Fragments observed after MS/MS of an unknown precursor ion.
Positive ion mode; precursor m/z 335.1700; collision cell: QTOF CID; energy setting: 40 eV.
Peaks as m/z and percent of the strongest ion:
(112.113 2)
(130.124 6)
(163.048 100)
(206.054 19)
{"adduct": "[M+H]+", "formula": "C14H21F3N4O2", "smiles": "CCC1CN(C(=O)NCc2nccn2CC(F)(F)F)CC(C)O1"}
